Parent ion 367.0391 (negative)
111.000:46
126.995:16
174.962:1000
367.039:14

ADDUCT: [M-H]-
FORMULA: C13H13ClN6O3S
FRAGMENTS: 174.962 C6H4ClO2S-; 111.000 C6H4Cl-
RDBE: 10
GROUPS: sulfonamide, benzene ring, aryl chloride
SMILES: c1cc(Cl)ccc1S(=O)(=O)Nc1nnn(Cc2noc(C)n2)c1C
INSTRUMENT: Bruker timsTOF Pro 2
COLLISION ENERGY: 20 eV
CCS: 263.6
